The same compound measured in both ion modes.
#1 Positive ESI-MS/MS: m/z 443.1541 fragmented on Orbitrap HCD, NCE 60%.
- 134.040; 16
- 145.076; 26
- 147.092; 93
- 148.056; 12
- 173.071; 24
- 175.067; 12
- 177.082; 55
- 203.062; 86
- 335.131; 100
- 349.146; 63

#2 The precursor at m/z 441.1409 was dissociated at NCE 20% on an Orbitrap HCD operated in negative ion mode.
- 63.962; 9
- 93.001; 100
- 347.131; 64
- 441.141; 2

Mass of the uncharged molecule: 442.1468 from 443.1541 as [M+H]+; 442.1482 from 441.1409 as [M-H]-.
{"formula": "C22H23FN4O3S", "fragments": "from the [M+H]+ precursor, 349.146 C20H18FN4O+; 335.131 C19H16FN4O+; 203.062 C11H8FN2O+; 177.082 C10H10FN2+; 147.092 C9H11N2+", "smiles": "CCS(=O)(=O)N1CCCc2cc(NC(=O)c3cc(-c4ccc(F)cc4)nn3C)ccc21"}
